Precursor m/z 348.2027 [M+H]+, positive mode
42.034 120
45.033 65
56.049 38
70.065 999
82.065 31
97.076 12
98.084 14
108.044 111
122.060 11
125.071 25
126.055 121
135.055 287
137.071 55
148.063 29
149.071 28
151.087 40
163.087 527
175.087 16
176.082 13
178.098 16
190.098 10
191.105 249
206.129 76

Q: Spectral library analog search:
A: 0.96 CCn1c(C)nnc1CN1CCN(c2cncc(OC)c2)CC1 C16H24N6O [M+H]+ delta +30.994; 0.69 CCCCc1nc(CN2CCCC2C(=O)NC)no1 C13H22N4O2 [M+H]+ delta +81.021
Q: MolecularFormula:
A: C17H25N5O3
Q: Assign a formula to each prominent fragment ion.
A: 163.087 C9H11N2O+; 135.055 C7H7N2O+; 70.065 C4H8N+
Q: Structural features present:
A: methoxy, tertiary amine, pyridine, piperazine
Q: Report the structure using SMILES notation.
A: CCOC(C)c1noc(CN2CCN(c3cncc(OC)c3)CC2)n1
Q: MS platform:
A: Orbitrap ID-X
Q: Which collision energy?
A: 60% (normalized)
